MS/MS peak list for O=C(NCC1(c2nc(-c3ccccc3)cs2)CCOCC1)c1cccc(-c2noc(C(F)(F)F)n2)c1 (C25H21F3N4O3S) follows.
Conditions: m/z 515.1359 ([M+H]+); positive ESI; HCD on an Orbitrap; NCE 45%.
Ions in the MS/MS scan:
ion at 135.0264, 8
ion at 174.0376, 12
ion at 175.0454, 4
ion at 214.0688, 12
ion at 215.0767, 6
ion at 216.0846, 5
ion at 227.0768, 5
ion at 228.0845, 40
ion at 240.0846, 21
ion at 241.0224, 100 [C10H4F3N2O2+]
ion at 244.0795, 4 [C14H14NOS+]
ion at 245.0874, 12
ion at 246.0951, 55 [C14H16NOS+]
ion at 258.0951, 19 [C15H16NOS+]
